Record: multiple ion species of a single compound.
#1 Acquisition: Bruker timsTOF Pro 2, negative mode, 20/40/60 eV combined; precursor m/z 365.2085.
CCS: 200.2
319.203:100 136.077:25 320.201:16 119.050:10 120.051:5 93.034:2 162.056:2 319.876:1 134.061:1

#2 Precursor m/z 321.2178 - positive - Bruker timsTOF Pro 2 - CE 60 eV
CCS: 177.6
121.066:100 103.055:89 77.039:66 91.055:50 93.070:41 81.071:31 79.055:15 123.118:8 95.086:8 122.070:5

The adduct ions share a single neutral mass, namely 320.2103 from 365.2085 as [M+HCOO]-; 320.2105 from 321.2178 as [M+H]+.
formula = C18H28N2O3
fragments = from the [M+H]+ precursor, 121.066 C8H9O+; 103.055 C8H7+; 93.070 C7H9+; 91.055 C7H7+; 77.039 C6H5+
smiles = CC(NC(=O)NCC1CCOC1C(C)(C)C)c1cccc(O)c1
